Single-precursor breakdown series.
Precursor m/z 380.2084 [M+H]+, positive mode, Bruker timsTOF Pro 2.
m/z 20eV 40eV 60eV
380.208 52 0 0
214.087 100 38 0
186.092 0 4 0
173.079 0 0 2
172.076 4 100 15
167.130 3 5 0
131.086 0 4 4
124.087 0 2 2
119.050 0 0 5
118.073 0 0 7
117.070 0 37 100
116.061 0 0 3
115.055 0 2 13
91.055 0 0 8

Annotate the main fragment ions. 214.087 C13H12NO2+; 172.076 C11H10NO+. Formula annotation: C21H25N5O2. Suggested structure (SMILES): Cn1cc(N2CCN(C(=O)CCc3ncc(-c4ccc(C)cc4)o3)CC2)cn1.
